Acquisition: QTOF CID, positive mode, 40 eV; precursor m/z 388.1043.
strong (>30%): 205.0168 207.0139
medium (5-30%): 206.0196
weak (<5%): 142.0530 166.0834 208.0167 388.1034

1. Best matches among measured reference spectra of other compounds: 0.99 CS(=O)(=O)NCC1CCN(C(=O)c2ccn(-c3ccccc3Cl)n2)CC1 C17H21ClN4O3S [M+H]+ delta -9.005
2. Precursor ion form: [M+H]+
3. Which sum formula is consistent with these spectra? C17H17ClF3N3O2
4. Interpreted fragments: 205.0168 C10H6ClN2O+
5. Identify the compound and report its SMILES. O=C(c1ccn(-c2ccccc2Cl)n1)N1CCCC(O)(C(F)(F)F)CC1
6. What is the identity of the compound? 1-[1-(2-chlorophenyl)-1H-pyrazole-3-carbonyl]-4-(trifluoromethyl)azepan-4-ol
